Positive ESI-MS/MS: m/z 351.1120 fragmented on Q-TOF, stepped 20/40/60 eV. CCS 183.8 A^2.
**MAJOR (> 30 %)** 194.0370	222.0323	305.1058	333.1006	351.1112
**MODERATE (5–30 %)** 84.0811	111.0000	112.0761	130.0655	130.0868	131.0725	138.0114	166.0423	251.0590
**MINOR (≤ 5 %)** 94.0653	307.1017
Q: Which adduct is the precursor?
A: [M+H]+
Q: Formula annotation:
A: C17H19ClN2O4
Q: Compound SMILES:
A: O=C(O)C1CCN(C(=O)C2CCN(c3ccc(Cl)cc3)C2=O)CC1
